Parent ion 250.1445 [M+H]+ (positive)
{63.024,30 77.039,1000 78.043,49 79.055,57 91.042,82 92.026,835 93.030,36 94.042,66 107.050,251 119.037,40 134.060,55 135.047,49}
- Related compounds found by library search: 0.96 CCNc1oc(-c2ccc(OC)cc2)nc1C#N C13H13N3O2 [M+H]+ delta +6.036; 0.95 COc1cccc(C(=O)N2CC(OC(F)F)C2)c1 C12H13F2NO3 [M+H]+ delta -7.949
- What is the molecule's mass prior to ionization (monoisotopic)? 249.1365
- Which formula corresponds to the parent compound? C14H19NO3
- Structure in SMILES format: COc1cccc(C(=O)NC2COCC2(C)C)c1
- Which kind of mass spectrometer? Bruker timsTOF Pro 2
- Which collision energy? 60 eV
